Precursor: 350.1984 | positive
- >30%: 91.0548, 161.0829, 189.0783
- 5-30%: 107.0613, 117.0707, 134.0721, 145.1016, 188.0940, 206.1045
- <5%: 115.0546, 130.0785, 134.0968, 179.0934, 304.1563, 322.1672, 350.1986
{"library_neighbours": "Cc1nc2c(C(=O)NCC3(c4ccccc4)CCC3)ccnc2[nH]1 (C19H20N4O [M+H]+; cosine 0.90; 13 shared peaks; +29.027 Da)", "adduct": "[M+H]+", "neutral_mass": "349.1903", "formula": "C20H23N5O", "fragments": "189.0783 C9H9N4O+, 161.0829 C8H9N4+, 91.0548 C7H7+", "smiles": "c1c(C)nc2nc(CC(=O)NCC3(c4ccccc4)CCC3)nn2c1C", "name": "2-{5,7-dimethyl-[1,2,4]triazolo[1,5-a]pyrimidin-2-yl}-N-[(1-phenylcyclobutyl)methyl]acetamide", "instrument": "Bruker timsTOF Pro 2", "collision_energy": "40 eV", "ccs": "186.9"}
